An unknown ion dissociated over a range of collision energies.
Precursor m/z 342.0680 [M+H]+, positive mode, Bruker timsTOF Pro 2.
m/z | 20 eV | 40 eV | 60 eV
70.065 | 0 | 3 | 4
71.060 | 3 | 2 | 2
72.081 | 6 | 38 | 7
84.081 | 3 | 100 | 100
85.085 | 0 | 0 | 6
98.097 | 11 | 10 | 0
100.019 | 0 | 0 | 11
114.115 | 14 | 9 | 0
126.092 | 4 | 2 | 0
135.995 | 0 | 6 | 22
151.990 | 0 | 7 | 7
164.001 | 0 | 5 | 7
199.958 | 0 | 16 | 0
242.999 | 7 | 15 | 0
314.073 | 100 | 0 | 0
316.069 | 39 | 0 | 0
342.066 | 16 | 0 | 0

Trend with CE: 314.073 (C13H17ClN3O2S+) dominant early, 84.081 (C5H10N+) dominant late.
- Determine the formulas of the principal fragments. 314.073 C13H17ClN3O2S+; 242.999 C9H8ClN2O2S+; 199.958 C7H3ClNO2S+; 135.995 C7H3ClN+; 114.115 C6H14N2+; 100.019 C7H2N+; 98.097 C6H12N+; 84.081 C5H10N+
- Based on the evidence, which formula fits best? C14H16ClN3O3S
- Inferred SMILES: CCCC1C(=O)NCCN1S(=O)(=O)c1ccc(Cl)cc1C#N
- Identify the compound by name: 5-chloro-2-[(3-oxo-2-propylpiperazin-1-yl)sulfonyl]benzonitrile
